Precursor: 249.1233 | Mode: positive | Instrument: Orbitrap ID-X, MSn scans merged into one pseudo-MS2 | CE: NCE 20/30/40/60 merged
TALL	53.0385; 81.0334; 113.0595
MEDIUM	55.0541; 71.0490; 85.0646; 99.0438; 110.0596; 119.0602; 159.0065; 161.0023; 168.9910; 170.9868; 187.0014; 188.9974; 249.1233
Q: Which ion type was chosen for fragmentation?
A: [M+H-H2O]+
Q: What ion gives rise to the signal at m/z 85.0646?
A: C5H9O+
Q: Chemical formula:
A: C13H18N2O4
Q: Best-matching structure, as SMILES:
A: COCC(C)(CC(=O)O)NC(=O)c1cccc(C)n1
